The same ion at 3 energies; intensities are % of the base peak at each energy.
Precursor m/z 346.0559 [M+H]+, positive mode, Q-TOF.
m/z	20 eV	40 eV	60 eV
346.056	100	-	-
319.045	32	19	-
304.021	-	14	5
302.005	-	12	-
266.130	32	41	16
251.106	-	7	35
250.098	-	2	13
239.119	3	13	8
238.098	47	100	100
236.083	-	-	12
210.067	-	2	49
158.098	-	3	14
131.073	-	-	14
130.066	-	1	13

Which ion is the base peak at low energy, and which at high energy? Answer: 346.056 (C16H17BrN3O+) and 238.098 (C14H12N3O+), respectively.
FRAGMENTS: 302.005 C14H11BrN2O+, 266.130 C16H16N3O+, 251.106 C15H13N3O+, 250.098 C15H12N3O+, 238.098 C14H12N3O+, 236.083 C14H10N3O+, 158.098 C11H12N+
FORMULA: C16H16BrN3O
SMILES: CCc1cc(Br)cc2c1N(C(=O)c1cncnc1)CCC2
